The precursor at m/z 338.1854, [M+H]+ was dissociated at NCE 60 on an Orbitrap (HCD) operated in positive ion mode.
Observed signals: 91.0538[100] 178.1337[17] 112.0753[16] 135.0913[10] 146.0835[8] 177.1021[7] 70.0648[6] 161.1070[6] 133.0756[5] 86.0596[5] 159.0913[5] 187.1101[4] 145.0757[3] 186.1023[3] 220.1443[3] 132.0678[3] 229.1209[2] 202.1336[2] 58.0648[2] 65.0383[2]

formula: C20H23N3O2
smiles: C1CN(C(C)=O)CCN1c1ccccc1NC(=O)Cc1ccccc1
